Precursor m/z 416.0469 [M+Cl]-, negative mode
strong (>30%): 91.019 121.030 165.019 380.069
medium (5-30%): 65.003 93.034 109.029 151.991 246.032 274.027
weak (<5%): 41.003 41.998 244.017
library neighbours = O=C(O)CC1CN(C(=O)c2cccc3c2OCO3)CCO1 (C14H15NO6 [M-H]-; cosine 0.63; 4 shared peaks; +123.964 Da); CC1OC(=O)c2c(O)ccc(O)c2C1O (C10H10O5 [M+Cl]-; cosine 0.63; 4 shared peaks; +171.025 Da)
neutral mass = 381.0768
formula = C21H16ClNO4
fragments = 380.069 C21H15ClNO4-, 274.027 C14H9ClNO3-, 246.032 C13H9ClNO2-, 151.991 C7H3ClNO-, 121.030 C7H5O2-, 109.029 C6H5O2-, 93.034 C6H5O-, 91.019 C6H3O-
rdbe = 14
smiles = OC(c1ccccc1)c1cc(Cl)ccc1NC(=O)c1ccc2c(c1)OCO2
instrument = Orbitrap ID-X, MSn scans merged into one pseudo-MS2
collision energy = merged NCE 15/20/40/60
